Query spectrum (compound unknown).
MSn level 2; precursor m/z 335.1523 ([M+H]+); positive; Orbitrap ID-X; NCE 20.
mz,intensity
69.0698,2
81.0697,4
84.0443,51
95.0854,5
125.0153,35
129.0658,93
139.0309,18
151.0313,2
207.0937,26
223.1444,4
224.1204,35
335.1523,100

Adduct [M+H]+ -> M = 335.1523 - 1.0073 = 334.1450 Da
Of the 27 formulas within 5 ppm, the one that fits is C18H23ClN2O2 (+0.7 ppm, RDBE 8).
Diagnostic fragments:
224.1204 C13H19ClN+, loss of C5H5NO2
207.0937 C13H16Cl+, loss of C5H8N2O2
129.0658 C5H9N2O2+, loss of C13H15Cl
125.0153 C7H6Cl+, loss of C11H18N2O2; chlorobenzyl
84.0443 C4H6NO+, loss of C14H18ClNO
Fragment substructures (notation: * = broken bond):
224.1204 *NCC1(c2ccc(Cl)cc2)CCCCC1
207.0937 *CC1(c2ccc(Cl)cc2)CCCCC1
129.0658 *NC(=O)C1CCC(=O)N1
84.0443 *C1CCC(=O)N1
Result: N-{[1-(4-chlorophenyl)cyclohexyl]methyl}-5-oxopyrrolidine-2-carboxamide | C18H23ClN2O2 | O=C1CCC(C(=O)NCC2(c3ccc(Cl)cc3)CCCCC2)N1
